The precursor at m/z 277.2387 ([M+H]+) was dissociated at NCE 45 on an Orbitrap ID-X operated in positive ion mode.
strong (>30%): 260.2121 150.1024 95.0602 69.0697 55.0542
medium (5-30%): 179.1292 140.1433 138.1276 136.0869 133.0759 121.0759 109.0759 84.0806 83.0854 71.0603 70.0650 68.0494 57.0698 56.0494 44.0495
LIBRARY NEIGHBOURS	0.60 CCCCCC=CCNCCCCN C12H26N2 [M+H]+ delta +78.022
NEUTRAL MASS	276.2314
FORMULA	C16H28N4
FRAGMENTS	260.2121 C16H26N3+, 179.1292 C9H15N4+, 150.1024 C8H12N3+, 121.0759 C7H9N2+, 95.0602 C5H7N2+, 83.0854 C6H11+, 69.0697 C5H9+, 55.0542 C4H7+
NEUTRAL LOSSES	H3N (ammonia) to 260.2121
SMILES	Cn1cc(C2CN(CCC(C)(C)C3CC3)CC2N)cn1
